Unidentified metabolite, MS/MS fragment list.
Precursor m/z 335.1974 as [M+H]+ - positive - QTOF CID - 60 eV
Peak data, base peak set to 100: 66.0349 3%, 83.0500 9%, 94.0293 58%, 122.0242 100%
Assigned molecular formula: C18H26N2O4
Best-matching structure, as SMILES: CCC1CN(C(=O)c2cccnc2OC(C)C)CC2(CCOC2)O1
